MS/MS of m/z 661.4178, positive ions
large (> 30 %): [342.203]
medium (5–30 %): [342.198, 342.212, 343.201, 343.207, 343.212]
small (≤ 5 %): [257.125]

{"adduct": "[2M+Na]+", "formula": "C19H29NO3", "precursor_ion": "C38H58N2NaO6+", "instrument": "Bruker timsTOF Pro 2", "collision_energy": "60 eV", "ccs": "258.3"}
